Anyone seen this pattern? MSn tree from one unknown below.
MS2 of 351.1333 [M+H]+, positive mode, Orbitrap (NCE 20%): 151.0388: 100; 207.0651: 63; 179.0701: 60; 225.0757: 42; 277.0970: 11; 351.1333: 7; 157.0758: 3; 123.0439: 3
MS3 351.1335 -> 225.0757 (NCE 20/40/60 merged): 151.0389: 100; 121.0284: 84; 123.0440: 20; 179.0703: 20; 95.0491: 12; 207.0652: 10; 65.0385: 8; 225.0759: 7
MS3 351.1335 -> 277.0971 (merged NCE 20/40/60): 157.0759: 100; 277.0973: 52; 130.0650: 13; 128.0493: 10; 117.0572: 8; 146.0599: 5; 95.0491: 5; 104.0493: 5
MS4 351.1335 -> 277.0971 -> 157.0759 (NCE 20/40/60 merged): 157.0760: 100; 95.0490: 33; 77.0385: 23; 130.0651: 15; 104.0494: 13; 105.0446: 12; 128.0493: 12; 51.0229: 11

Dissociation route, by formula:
C20H19N2O4+ -(C3H6O2)-> C17H13N2O2+ -(C7H4O2)-> C10H9N2+
Proposed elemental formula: C20H18N2O4. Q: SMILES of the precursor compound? CCOC(=O)COc1ccccc1C(=O)c1cnn(-c2ccccc2)c1.
